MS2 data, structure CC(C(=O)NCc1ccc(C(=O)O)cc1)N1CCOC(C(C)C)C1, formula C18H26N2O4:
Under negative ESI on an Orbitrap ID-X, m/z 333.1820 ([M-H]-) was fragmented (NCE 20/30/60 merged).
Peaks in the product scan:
tall [30-100%] at m/z 333.1815 [C18H25N2O4-].
medium [5-30%] at m/z 221.1292 [C12H17N2O2-]	289.1919 [C17H25N2O2-]	189.1028 [C11H13N2O-]	160.0764 [C10H10NO-]	41.9981 [CNO-]	199.1446 [C10H19N2O2-]	162.0919 [C10H12NO-]	217.1342 [C13H17N2O-].
short [0-5%] at m/z 84.0449 [C4H6NO-]	203.1184 [C12H15N2O-]	127.0871 [C6H11N2O-]	70.0293 [C3H4NO-]	132.0815 [C9H10N-]	174.1283	259.1815 [C16H23N2O-]	181.1338 [C10H17N2O-]	138.0919 [C8H12NO-]	71.0497 [C4H7O-]	96.0451 [C5H6NO-].
